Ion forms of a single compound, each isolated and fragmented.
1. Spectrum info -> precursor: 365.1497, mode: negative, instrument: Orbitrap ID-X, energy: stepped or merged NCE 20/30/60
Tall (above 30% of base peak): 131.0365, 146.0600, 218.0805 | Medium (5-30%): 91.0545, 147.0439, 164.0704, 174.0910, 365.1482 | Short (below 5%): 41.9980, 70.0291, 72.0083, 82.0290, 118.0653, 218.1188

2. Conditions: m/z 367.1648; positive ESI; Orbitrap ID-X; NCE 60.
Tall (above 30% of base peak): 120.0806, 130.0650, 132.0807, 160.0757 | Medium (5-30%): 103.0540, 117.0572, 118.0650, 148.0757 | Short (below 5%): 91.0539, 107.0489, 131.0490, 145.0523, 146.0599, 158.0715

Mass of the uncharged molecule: 366.1570 from 365.1497 as [M-H]-, 366.1575 from 367.1648 as [M+H]+.
What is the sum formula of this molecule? C21H22N2O4. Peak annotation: from the [M+H]+ precursor, 160.0757 C10H10NO+; 148.0757 C9H10NO+; 132.0807 C9H10N+; 130.0650 C9H8N+; 120.0806 C8H10N+. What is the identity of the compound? EiM08-13459. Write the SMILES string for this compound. c1cccc(CC(NC(=O)CCn2ccc3cccc(OC)c32)C(=O)O)c1.
